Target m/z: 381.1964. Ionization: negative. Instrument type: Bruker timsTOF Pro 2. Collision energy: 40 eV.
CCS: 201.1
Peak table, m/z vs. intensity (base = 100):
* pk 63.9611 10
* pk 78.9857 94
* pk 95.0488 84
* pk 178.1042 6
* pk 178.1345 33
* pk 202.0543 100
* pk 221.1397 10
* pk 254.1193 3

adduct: [M-H]-
formula: C18H30N4O3S
groups: urea; pyrazole
smiles: Cc1cc(NC(=O)NC2CCCCC2S(C)(=O)=O)nn1C1CCCCC1
